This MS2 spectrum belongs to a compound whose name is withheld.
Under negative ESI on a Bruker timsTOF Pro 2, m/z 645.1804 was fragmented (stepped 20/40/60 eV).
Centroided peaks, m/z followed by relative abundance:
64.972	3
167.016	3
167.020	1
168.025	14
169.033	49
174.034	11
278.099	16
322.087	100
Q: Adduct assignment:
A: [2M-H]-
Q: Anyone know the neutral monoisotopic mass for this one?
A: 323.0940
Q: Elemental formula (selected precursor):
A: C28H33N6O8S2-
Q: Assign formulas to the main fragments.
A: 322.087 C14H16N3O4S-, 174.034 C5H8N3O2S-, 169.033 C8H9O2S-
Q: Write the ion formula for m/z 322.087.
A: C14H16N3O4S-
Q: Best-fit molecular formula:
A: C14H17N3O4S
Q: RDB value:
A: 8
Q: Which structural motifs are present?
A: carboxylic acid, sulfonamide, benzene ring, pyrazole
Q: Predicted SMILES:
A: CCc1ccc(S(=O)(=O)N(C)c2cnn(C)c2)cc1C(=O)O
